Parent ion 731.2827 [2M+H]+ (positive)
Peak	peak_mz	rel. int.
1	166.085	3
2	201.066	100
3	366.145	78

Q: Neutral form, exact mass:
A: 365.1376
Q: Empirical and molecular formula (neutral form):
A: C20H19N3O4
Q: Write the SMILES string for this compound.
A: c12ccc(NC(=O)CCc3nc4ccccc4c(=O)[nH]3)cc1OCCCO2
Q: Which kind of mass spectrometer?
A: Bruker timsTOF Pro 2
Q: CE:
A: stepped 20/40/60 eV
Q: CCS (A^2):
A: 263.5
